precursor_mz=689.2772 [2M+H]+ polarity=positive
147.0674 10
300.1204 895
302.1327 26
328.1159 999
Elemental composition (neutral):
C16H19F3N2O3
MS2 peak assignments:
328.1159 C16H17F3NO3+, 300.1204 C15H17F3NO2+
Can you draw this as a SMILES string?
CN(C(=O)COc1cccc(C(F)(F)F)c1)C1(C(N)=O)CCCC1
Instrument:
Bruker timsTOF Pro 2
Which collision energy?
40 eV
CCS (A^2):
236.5
